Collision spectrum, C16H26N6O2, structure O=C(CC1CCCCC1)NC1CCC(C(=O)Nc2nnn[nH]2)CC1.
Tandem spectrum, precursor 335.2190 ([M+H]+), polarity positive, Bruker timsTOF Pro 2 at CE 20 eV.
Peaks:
s (over 30%): 222.1854; 307.2128; 126.0917; 250.1807 | m (5 to 30%): 166.0974; 194.1043; 142.1239; 211.1304; 247.1807; 335.2195; 183.1238; 86.0471
